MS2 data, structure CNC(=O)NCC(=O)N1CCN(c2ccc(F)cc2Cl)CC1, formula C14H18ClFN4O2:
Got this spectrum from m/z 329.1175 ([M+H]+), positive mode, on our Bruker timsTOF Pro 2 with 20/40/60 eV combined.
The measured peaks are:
136.057 (62, C8H7FN+), 137.064 (92, C8H8FN+), 172.033 (363, C8H8ClFN+), 213.060 (51, C10H11ClFN2+), 215.075 (688, C10H13ClFN2+), 255.035 (63, C11H9ClFN2O2+), 272.096 (999, C12H16ClFN3O+), 298.076 (178, C13H14ClFN3O2+)
CCS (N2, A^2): 172.7
